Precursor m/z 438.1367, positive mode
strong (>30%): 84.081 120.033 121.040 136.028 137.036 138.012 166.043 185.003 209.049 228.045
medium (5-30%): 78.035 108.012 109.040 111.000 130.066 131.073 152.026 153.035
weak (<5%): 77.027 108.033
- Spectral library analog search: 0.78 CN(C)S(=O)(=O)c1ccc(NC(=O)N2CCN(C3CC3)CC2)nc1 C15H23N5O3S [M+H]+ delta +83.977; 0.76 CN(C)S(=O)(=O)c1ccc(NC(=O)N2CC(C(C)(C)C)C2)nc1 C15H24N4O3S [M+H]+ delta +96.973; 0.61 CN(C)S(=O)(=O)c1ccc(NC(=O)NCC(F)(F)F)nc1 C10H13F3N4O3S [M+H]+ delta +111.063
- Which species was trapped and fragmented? [M+H]+
- Candidate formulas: C19H24ClN5O3S (+1.3 ppm), C24H21ClFN3O2 (-2.8 ppm), C11H28ClN7O5S2 (+2.8 ppm); 219 CHNOPSFCl formulas within 10 ppm
- Chemical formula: C19H24ClN5O3S
- Annotate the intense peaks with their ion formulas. 209.049 C8H9N4OS+, 138.012 C5H4N3S+, 121.040 C6H5N2O+, 84.081 C5H10N+, 78.035 C5H4N+
- Are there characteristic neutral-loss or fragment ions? 84.081 = tetrahydropyridinium (piperidine type)
- Substructures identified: aniline nitrogen; sulfonamide; urea; benzene ring; pyridine; piperidine; aryl chloride
- Compound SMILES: CN(C)S(=O)(=O)c1ccc(NC(=O)N2CCC(Nc3ccc(Cl)cc3)CC2)nc1
- Can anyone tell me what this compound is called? 4-[(4-chlorophenyl)amino]-N-[5-(dimethylsulfamoyl)pyridin-2-yl]piperidine-1-carboxamide
- Instrument: Bruker timsTOF Pro 2
- Which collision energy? 60 eV
- CCS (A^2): 217.6
